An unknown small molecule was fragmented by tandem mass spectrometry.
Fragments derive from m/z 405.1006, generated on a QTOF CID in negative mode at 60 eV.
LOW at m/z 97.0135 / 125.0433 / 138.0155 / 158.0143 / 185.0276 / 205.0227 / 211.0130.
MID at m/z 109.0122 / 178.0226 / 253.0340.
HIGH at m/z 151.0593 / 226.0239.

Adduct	[M-H]-
Fragments	253.0340 C10H4F3N4O-; 109.0122 C6H5S-
Formula	C19H17F3N4OS
Groups	amide; benzene ring; thiophene; trifluoromethyl
Smiles	CC1CCc2sc(C(=O)Nc3ccc(-n4cncn4)cc3C(F)(F)F)cc2C1
